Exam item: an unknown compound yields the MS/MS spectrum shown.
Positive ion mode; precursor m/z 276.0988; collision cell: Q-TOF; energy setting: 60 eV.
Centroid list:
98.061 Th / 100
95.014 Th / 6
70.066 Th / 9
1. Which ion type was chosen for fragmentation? [M+H]+
2. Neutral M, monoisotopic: 275.0906
3. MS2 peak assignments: 98.061 C5H8NO+, 95.014 C5H3O2+, 70.066 C4H8N+
4. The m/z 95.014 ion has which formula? C5H3O2+
5. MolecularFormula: C13H13N3O4
6. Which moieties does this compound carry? amide, lactam, furan
7. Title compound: 5-(furan-2-yl)-N-(1-methyl-5-oxopyrrolidin-3-yl)-1,2-oxazole-3-carboxamide
8. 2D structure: CN1CC(NC(=O)c2cc(-c3ccco3)on2)CC1=O
